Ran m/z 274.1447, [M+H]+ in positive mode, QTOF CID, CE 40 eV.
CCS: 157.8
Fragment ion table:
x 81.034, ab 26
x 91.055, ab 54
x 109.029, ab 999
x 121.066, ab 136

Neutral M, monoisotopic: 273.1365
Calculated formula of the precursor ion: C16H20NO3+
Identify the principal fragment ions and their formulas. 121.066 C8H9O+, 109.029 C6H5O2+, 91.055 C7H7+
Write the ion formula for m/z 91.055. C7H7+
What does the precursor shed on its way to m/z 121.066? C8H11NO2
Do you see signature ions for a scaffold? 91.055 = benzyl/tropylium
Suggest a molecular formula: C16H19NO3
Total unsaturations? 8
Detected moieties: amide, methoxy, benzene ring, furan
Suggested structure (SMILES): COc1cccc(CCCNC(=O)c2occc2C)c1
Annotated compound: N-[3-(3-methoxyphenyl)propyl]-3-methylfuran-2-carboxamide
